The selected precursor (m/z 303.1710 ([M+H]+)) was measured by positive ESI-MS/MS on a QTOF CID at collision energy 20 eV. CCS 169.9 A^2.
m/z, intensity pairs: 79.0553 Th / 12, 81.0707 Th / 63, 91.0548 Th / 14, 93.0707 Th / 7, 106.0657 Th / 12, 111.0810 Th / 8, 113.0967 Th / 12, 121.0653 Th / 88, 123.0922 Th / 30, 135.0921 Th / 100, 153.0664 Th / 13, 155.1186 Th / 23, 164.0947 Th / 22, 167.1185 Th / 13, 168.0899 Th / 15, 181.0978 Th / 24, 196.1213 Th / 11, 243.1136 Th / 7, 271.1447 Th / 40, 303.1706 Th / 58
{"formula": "C17H22N2O3", "smiles": "C(Oc1ccccc1C)c1nc(C2(COC)CCCC2)no1"}
